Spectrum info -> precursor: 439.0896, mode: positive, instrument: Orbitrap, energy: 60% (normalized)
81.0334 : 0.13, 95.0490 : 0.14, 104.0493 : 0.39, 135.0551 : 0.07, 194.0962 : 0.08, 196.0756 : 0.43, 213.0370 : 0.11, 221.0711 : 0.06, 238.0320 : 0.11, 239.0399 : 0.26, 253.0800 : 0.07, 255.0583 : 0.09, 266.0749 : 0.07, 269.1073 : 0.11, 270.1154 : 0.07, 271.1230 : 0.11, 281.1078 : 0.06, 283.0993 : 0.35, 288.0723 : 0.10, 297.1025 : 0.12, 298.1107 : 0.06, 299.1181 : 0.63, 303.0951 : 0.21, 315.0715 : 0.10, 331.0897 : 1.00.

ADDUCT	[M+H]+
FORMULA	C21H18N4O3S2
FRAGMENTS	331.0897 C20H15N2OS+, 266.0749 C15H12N3S+, 253.0800 C15H13N2S+, 135.0551 C7H7N2O+, 104.0493 C7H6N+
SMILES	CS(=O)(=O)N1N=C(c2ccco2)CC1c1cn(-c2ccccc2)nc1-c1cccs1
